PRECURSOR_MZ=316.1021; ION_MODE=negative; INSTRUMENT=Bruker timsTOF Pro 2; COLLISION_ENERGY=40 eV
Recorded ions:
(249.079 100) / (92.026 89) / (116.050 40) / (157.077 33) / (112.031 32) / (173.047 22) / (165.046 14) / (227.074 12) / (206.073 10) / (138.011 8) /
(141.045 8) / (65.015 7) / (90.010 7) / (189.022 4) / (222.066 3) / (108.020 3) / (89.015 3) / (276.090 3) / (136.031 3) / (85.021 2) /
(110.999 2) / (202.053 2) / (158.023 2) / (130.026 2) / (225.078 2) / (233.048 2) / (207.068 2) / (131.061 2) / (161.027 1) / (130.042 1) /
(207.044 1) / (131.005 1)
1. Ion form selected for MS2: [M-H]-
2. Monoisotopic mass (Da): 317.1088
3. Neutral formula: C15H13F2N5O
4. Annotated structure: Cc1nn(-c2ccccc2)cc1C(=O)Nc1cnn(C(F)F)c1
